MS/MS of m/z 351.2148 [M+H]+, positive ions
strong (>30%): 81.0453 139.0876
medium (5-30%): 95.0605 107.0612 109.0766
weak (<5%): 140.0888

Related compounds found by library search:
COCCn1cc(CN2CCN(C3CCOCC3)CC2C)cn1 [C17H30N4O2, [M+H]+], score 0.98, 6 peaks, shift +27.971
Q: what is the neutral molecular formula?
C16H26N6O3
Formula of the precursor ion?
C16H27N6O3+
Exercise: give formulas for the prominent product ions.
139.0876 C7H11N2O+, 107.0612 C6H7N2+, 81.0453 C4H5N2+
Elucidated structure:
CCn1c(C2CC(OC)CN2Cc2cnn(CCOC)c2)n[nH]c1=O
Instrument:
Bruker timsTOF Pro 2
Which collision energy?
60 eV
CCS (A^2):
182.7
